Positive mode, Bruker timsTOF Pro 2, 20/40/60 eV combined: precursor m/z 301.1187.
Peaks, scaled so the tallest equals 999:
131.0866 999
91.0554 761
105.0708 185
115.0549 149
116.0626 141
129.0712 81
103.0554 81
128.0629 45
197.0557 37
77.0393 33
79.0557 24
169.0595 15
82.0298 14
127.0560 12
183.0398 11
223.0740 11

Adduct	[M+H]+
Formula	C16H16N2O4
Smiles	COC(=O)c1cc(C(=O)NC2CCC2c2ccccc2)on1
Name	rac-methyl 5-{[(1R,2R)-2-phenylcyclobutyl]carbamoyl}-1,2-oxazole-3-carboxylate
